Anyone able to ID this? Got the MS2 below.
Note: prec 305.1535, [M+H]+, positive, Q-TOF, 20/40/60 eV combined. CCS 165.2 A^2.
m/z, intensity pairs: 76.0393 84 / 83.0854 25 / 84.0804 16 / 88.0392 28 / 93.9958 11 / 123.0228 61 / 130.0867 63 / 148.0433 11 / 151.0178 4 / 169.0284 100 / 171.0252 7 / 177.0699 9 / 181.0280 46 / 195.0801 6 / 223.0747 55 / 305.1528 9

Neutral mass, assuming [M+H]+: 305.1535 - 1.0073 = 304.1462 Da.
29 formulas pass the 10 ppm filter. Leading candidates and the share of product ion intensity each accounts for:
C11H18F2N6O2 +1.0 ppm, 76%
C13H24N2O4S +1.8 ppm, 99%
C14H17FN6O +4.7 ppm, 95%
C11H23F3N2O2S +9.8 ppm, 69%
C13H24N2O4S accounts for m/z 93.9958 as CH4NO2S+, something the runner-up C14H17FN6O cannot do.
Fragment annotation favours C13H24N2O4S, with a +1.8 ppm error and RDBE of 3.
Annotated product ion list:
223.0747 C7H15N2O4S+, loss of C6H10
181.0280 C4H9N2O4S+, loss of C9H16
130.0867 C6H12NO2+, loss of C7H13NO2S
88.0392 C3H6NO2+, loss of C10H19NO2S
76.0393 C2H6NO2+, loss of C11H19NO2S
Annotated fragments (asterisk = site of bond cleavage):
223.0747 *N(C)S(=O)(=O)N(CC(=O)O)CC1CC1
181.0280 *CN(CC(=O)O)S(=O)(=O)N(*)C
130.0867 *N(CC(=O)O)CC1CC1
88.0392 *CN(*)CC(=O)O
Structure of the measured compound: 2-{[cyclohexyl(methyl)sulfamoyl](cyclopropylmethyl)amino}acetic acid, C13H24N2O4S, CN(C1CCCCC1)S(=O)(=O)N(CC(=O)O)CC1CC1.
